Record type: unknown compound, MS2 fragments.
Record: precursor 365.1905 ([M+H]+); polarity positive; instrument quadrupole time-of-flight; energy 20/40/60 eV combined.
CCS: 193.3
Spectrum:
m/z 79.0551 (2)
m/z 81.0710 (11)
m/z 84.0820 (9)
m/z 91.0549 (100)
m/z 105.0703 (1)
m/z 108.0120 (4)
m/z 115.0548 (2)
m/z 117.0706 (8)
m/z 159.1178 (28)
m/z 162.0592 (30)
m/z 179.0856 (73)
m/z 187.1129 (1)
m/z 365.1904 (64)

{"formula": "C19H28N2O3S", "smiles": "CS(=O)(=O)N1CCCC1CNC(=O)C1CCC(c2ccccc2)CC1"}
